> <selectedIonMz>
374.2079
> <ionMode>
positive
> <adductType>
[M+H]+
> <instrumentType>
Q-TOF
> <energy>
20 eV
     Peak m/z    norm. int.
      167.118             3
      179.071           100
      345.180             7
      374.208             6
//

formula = C20H27N3O4
smiles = CCn1nccc1C1OCCC1CNCc1cc(OC)c2c(c1)OCCO2
